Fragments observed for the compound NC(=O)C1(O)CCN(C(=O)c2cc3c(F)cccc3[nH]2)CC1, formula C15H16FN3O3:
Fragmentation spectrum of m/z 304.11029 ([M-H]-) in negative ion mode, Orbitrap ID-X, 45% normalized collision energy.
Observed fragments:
strong (>30%): 177.04623
medium (5-30%): 134.04057 [C8H5FN-] 41.99807 [CNO-] 67.02962 [C3H3N2-]
